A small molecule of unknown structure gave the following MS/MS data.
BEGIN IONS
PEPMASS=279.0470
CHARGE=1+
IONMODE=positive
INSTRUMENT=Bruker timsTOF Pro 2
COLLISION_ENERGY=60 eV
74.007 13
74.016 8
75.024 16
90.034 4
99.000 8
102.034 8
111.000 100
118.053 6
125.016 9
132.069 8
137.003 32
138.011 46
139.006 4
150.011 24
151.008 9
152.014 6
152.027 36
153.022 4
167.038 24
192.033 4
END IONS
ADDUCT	[M+H]+
FORMULA	C12H11ClN4S
SMILES	Cn1c(SCCC#N)nnc1-c1ccc(Cl)cc1
